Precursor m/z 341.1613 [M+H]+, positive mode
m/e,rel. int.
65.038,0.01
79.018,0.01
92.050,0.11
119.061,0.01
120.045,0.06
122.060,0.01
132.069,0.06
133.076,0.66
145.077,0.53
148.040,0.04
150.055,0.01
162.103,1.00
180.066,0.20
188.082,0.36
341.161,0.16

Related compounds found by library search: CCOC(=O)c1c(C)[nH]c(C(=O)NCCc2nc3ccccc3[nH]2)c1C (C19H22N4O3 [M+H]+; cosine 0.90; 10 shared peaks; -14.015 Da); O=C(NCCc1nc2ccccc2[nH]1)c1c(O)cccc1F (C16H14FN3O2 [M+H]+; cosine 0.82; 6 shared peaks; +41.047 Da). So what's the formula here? C18H20N4O3. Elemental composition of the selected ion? C18H21N4O3+. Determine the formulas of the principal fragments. 188.082 C10H10N3O+, 180.066 C9H10NO3+, 162.103 C9H12N3+, 145.077 C9H9N2+, 133.076 C8H9N2+, 132.069 C8H8N2+, 120.045 C7H6NO+, 92.050 C6H6N+. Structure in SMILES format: COC(=O)c1c(C)[nH]c(C(=O)NCCc2nc3ccccc3[nH]2)c1C. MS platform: Bruker timsTOF Pro 2. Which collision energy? stepped 20/40/60 eV. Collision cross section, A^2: 188.4.
